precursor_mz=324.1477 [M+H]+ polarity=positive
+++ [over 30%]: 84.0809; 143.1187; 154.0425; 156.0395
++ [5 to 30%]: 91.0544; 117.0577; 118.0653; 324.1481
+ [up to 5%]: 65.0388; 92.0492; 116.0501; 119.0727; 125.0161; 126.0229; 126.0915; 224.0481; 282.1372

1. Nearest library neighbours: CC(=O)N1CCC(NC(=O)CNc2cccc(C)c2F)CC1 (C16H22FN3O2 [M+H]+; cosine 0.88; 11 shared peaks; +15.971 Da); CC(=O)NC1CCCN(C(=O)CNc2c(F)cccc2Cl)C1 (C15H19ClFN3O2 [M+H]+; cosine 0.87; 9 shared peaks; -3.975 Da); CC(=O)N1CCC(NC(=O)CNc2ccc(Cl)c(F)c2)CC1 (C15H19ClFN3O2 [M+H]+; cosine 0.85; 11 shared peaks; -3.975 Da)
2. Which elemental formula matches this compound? C16H22ClN3O2
3. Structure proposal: Cc1cccc(NCC(=O)N2CCCC(NC(C)=O)C2)c1Cl
4. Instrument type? Bruker timsTOF Pro 2
5. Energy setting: stepped 20/40/60 eV
6. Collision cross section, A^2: 174.2
